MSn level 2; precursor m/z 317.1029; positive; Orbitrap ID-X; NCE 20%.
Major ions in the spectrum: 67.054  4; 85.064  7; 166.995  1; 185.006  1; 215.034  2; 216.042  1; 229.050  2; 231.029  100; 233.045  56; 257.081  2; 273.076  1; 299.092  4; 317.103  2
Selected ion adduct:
[M+H]+
What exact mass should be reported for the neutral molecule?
316.0947
Which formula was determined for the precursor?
C17H17O6+
Annotated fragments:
233.045 C12H9O5+, 231.029 C12H7O5+, 85.064 C5H9O+
Predicted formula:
C17H16O6
What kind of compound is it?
Coumarins and derivatives / Furanocoumarins
Classify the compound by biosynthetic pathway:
Shikimates and Phenylpropanoids / Coumarins
Notes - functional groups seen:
alcohol, methoxy, benzene ring, furan
Chemical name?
Apaensin
In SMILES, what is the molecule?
C=C(C)C(O)COc1c2ccoc2c(OC)c2oc(=O)ccc12
